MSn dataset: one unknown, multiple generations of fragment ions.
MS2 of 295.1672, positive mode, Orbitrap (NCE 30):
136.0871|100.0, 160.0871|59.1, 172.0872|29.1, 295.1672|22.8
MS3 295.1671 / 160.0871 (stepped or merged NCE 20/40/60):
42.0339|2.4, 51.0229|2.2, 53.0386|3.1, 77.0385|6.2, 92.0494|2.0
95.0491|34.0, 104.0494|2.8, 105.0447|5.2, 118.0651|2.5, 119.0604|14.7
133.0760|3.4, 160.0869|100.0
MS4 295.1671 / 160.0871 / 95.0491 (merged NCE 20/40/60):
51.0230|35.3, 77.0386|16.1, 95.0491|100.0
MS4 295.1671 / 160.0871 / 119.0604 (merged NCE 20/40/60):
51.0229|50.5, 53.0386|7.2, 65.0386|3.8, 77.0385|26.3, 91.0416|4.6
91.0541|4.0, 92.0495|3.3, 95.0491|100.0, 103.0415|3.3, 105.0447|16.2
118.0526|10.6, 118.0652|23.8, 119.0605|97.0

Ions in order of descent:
C16H19N6+, minus C7H9N3 gives C9H10N3+, minus C2H3N gives C7H7N2+
- So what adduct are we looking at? [M+H]+
- MolecularFormula: C16H18N6
- Propose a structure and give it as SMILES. Cc1cc(NCc2nnc(-c3ccccc3)n2C)nc(C)n1
